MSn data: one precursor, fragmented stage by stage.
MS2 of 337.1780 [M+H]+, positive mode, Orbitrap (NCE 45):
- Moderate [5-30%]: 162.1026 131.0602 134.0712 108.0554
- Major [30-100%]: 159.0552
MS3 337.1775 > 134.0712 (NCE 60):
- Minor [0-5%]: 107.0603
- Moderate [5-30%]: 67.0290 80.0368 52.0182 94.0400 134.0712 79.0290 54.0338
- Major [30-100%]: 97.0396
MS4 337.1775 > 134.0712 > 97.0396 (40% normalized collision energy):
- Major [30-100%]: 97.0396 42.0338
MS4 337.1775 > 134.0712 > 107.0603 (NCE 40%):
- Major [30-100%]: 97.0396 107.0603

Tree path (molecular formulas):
C18H21N6O+ -(C11H13N3O)-> C7H8N3+ -(CHN)-> C6H7N2+
{"formula": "C18H20N6O", "smiles": "c1cc(C(=O)NC2CCCN(c3ncccn3)C2)cc2ncc(C)n12"}
